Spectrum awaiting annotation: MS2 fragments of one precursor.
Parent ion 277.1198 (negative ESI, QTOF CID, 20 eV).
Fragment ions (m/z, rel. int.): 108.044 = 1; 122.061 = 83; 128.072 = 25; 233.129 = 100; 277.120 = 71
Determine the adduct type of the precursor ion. [M-H]-. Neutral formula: C14H18N2O4. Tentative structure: Cc1ccn(CC(=O)N2CC(C)C(C(=O)O)C2)c(=O)c1.
